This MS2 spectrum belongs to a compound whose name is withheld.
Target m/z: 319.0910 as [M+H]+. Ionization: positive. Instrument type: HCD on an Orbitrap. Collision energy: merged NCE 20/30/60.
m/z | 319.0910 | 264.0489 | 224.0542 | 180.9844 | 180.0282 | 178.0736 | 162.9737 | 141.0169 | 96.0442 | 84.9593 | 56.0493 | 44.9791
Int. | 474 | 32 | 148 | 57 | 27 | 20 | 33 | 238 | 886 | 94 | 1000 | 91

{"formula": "C16H15FN2O2S", "smiles": "O=C(CSc1ccc(F)cc1)N1CC(Oc2ccncc2)C1"}
